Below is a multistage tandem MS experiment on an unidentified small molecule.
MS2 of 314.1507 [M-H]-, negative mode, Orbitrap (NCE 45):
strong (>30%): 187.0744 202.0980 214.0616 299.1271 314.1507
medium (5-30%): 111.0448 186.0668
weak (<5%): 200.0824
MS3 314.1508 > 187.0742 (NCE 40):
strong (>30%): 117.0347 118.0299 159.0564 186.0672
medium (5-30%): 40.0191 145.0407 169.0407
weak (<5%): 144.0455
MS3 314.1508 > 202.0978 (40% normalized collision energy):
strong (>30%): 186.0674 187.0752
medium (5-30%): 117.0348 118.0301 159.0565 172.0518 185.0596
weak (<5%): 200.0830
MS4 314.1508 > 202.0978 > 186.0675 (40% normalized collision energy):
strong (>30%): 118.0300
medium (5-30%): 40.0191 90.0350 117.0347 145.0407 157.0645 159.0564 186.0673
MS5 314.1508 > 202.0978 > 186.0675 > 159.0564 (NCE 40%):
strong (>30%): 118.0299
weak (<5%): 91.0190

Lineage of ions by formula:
C17H20N3O3- -(C7H11O2)-> C10H9N3O-
C17H20N3O3- -(C6H8O2)-> C11H12N3O- -(CH4)-> C10H8N3O- -(CHN)-> C9H7N2O-
Q: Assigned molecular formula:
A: C17H21N3O3
Q: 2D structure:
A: COc1cccc(-c2cc(NC(=O)C3CCOCC3)n(C)n2)c1
